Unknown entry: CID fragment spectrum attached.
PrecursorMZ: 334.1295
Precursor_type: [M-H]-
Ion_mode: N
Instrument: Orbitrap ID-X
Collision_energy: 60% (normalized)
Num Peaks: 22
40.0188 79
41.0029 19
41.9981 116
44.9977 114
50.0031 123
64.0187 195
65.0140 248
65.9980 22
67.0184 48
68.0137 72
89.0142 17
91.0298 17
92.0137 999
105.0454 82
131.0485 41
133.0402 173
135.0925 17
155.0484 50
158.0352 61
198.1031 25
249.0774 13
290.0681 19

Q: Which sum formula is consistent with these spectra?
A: C18H17N5O2
Q: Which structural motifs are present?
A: amide, benzene ring, furan, pyrazole
Q: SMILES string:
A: CC(C)n1ncc2ccc(NC(=O)c3cc(-c4ccco4)[nH]n3)cc21
